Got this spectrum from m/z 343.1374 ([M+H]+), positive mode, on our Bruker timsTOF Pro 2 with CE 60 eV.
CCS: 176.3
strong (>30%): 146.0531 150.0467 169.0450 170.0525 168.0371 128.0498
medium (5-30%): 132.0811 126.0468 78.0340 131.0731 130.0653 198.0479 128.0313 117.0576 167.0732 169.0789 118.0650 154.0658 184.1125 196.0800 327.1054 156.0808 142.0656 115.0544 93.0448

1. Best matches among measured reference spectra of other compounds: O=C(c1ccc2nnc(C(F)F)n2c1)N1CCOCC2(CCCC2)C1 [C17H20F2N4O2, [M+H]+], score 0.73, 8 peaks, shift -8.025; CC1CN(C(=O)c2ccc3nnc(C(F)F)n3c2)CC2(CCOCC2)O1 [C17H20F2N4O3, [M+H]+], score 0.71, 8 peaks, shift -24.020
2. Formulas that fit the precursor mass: C18H16F2N4O (+2.6 ppm), C18H19FN4S (-3.9 ppm), C15H26ClF2O2P (-7.5 ppm); 67 CHNOPSFCl formulas within 10 ppm
3. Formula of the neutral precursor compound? C18H16F2N4O
4. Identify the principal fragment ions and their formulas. 170.0525 C7H6F2N3+, 168.0371 C7H4F2N3+, 150.0467 C7H5FN3+
5. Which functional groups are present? amide, benzene ring, pyridine
6. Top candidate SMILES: CC1CCN(C(=O)c2ccc3nnc(C(F)F)n3c2)c2ccccc21
